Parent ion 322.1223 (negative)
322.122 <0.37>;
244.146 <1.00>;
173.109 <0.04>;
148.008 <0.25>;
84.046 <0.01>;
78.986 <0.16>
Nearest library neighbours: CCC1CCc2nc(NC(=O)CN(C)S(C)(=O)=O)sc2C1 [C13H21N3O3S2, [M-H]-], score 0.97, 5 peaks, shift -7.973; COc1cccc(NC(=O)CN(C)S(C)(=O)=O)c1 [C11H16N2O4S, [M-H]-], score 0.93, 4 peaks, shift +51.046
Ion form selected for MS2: [M-H]-
Possible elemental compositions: C14H23ClFNO4 (-1.2 ppm), C13H23F2N3S2 (-1.8 ppm), C15H21N3O3S (-2.4 ppm); 40 CHNOPSFCl formulas within 10 ppm
From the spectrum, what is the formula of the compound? C15H21N3O3S
Deduced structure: CCCn1ccc2ccc(NC(=O)CN(C)S(C)(=O)=O)cc21
Instrument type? Bruker timsTOF Pro 2
Energy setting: 20 eV
CCS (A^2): 189.8
